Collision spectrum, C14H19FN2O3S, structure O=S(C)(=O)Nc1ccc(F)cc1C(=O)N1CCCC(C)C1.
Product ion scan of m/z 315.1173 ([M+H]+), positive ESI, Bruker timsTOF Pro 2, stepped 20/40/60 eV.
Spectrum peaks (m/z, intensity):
98.097[483] <C6H12N+>,100.113[340] <C6H14N+>,122.041[224] <C7H5FN+>,137.028[240],216.013[554] <C8H7FNO3S+>,235.125[259] <C13H16FN2O+>,236.132[500] <C13H17FN2O+>,315.118[999] <C14H20FN2O3S+>
